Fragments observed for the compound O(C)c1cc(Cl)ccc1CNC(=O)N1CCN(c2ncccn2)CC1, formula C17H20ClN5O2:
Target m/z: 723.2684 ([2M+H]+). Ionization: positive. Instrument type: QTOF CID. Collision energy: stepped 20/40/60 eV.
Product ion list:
dominant (30-100%): [155.0261 [C8H8ClO+] 362.1378 [C17H21ClN5O2+] 165.1129 [C8H13N4+]]
intermediate (5-30%): [191.0929 [C9H11N4O+]]
Ion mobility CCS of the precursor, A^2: 255.7
